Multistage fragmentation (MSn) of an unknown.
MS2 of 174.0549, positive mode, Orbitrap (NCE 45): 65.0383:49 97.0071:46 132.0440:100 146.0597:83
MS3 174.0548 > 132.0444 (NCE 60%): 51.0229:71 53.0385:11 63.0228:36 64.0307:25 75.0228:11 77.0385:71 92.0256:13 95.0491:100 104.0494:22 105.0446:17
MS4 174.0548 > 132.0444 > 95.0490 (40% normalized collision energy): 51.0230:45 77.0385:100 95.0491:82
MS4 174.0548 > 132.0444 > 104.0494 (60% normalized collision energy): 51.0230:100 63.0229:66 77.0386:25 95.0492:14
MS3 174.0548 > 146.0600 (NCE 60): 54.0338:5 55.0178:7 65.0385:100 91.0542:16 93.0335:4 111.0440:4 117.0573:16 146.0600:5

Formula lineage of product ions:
C10H8NO2+ -(C2H2O)-> C8H6NO+ -(CO)-> C7H6N+
C10H8NO2+ -(CO)-> C9H8NO+
Selected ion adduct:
[M+H-H2O]+
Give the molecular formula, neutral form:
C10H9NO3
Top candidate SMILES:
O=C(O)CCc1nc2ccccc2o1
